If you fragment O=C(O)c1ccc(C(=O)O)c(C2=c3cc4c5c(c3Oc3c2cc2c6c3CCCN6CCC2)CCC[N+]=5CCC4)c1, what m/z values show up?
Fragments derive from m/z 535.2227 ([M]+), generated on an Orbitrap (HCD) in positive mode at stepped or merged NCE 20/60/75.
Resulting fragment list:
      No.      Mass abundance
        1   70.0649        24
        2   86.0962        25
        3  130.0649        12
        4  507.1921        27
        5  535.2241       100
